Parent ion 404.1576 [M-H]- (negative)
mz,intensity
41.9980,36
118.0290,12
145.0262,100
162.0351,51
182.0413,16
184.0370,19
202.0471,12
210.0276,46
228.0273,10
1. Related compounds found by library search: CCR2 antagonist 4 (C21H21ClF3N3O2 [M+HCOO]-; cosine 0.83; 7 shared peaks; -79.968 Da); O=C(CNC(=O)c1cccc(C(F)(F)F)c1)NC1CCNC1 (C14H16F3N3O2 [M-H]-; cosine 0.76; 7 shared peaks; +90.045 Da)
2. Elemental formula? C21H22F3N3O2
3. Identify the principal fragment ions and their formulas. 228.0273 C10H5F3NO2-, 184.0370 C9H5F3N-, 145.0262 C7H4F3-, 118.0290 C7H4NO-, 41.9980 CNO-
4. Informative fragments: 41.9980 = cyanate
5. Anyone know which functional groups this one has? amide, tertiary amine, benzene ring, pyrrolidine, trifluoromethyl
6. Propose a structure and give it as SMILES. O=C(CNC(=O)c1cccc(C(F)(F)F)c1)NC1CCN(Cc2ccccc2)C1
7. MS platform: Orbitrap ID-X
8. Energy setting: NCE 60%
